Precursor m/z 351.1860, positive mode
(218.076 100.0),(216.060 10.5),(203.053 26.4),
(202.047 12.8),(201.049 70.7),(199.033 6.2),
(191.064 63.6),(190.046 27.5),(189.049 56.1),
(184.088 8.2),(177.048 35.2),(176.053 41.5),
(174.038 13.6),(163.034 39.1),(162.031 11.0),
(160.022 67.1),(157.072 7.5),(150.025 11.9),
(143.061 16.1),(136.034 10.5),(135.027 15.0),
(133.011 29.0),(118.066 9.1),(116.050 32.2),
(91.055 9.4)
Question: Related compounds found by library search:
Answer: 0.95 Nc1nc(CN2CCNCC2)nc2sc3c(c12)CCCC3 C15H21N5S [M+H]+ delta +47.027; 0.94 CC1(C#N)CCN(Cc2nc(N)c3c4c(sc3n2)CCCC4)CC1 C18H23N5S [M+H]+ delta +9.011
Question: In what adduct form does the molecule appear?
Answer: [M+H]+
Question: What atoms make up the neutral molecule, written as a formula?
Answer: C17H26N4O2S
Question: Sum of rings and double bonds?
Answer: 7
Question: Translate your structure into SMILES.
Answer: COCCN(CCOC)Cc1nc(N)c2c3c(sc2n1)CCCC3
Question: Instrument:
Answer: Bruker timsTOF Pro 2
Question: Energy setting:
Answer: 60 eV
Question: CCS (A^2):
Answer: 183.7
